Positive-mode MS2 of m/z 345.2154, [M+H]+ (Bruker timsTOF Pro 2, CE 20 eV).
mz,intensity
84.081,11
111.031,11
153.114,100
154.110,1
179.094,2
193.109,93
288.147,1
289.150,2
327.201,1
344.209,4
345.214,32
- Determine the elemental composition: C16H24N8O
- Write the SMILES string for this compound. C1CCC(n2cnc(NC(=O)N3CCCC(n4cncn4)C3)n2)CC1
